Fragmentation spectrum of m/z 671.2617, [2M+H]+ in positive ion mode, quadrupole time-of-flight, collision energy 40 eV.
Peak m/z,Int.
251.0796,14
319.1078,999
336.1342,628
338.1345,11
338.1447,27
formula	C19H17N3O3
groups	amide, primary amine, benzene ring, furan
smiles	c1ccc(C(=O)Nc2ccc(NC(=O)c3ccco3)cc2)cc1CN
